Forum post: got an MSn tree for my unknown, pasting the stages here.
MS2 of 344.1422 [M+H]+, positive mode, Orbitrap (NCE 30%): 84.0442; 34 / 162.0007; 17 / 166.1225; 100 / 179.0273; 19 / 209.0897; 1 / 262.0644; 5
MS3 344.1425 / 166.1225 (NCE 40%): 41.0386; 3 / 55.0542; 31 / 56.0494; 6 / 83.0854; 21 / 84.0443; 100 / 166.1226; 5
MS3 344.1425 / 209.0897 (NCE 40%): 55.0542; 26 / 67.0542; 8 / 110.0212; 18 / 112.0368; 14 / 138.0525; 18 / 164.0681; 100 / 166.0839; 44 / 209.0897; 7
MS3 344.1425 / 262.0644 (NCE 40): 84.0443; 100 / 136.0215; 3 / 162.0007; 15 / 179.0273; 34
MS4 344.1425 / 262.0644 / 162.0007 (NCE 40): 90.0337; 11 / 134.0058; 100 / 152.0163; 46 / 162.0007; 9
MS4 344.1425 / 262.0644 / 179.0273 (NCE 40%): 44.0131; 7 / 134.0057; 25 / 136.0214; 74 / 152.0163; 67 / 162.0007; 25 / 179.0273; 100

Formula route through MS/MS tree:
C18H22N3O2S+, minus C8H6N2OS gives C10H16NO+
C18H22N3O2S+, minus C6H10 gives C12H12N3O2S+, minus C4H8N2O gives C8H4NOS+
C18H22N3O2S+, minus C6H10 gives C12H12N3O2S+, minus C4H5NO gives C8H7N2OS+
formula	C18H21N3O2S
smiles	O=C(NC1CC(=O)N(C2CCCCC2)C1)c1cnc2ccsc2c1
